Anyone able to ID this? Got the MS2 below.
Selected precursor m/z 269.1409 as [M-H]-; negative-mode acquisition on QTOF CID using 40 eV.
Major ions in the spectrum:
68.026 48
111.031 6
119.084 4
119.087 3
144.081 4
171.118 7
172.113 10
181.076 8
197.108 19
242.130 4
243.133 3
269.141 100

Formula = C15H18N4O
Smiles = CC1(C)CCC(NC(=O)c2c[nH]nn2)c2ccccc21
